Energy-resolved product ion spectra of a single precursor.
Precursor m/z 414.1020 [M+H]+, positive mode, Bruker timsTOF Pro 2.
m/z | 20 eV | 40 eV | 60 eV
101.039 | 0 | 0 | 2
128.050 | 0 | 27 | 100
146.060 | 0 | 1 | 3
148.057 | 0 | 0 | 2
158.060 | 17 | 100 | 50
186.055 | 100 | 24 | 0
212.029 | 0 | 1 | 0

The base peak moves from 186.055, C11H8NO2+, at the lowest energy to 128.050, C9H6N+, at the highest.
1. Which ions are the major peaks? 186.055 C11H8NO2+; 158.060 C10H8NO+; 128.050 C9H6N+
2. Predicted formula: C21H17ClFN3O3
3. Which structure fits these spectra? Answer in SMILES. c1cccc2ccn(CC(=O)NC3CC(=O)N(c4ccc(Cl)c(F)c4)C3)c(=O)c12
4. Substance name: N-[1-(4-chloro-3-fluorophenyl)-5-oxopyrrolidin-3-yl]-2-(1-oxo-1,2-dihydroisoquinolin-2-yl)acetamide
